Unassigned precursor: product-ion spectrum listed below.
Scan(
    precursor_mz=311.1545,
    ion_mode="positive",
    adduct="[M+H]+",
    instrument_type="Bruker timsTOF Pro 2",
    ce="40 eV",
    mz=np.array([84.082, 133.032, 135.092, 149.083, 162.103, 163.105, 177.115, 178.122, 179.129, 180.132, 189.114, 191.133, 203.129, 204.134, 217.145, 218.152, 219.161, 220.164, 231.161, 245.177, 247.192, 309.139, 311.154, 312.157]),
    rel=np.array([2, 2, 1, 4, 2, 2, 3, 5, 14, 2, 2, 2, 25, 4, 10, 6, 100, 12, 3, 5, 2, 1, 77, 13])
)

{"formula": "C14H22N4O2S", "smiles": "O=S1(=O)CCCC1CNc1cc(N2CCCCC2)ncn1"}
